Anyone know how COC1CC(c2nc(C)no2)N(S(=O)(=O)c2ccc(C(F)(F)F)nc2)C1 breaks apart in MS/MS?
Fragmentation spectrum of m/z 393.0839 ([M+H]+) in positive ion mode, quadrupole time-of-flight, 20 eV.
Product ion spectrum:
strong: [309.052 [C11H12F3N2O3S+]]
medium: [277.026 [C10H8F3N2O2S+],311.050,393.084 [C14H16F3N4O4S+]]
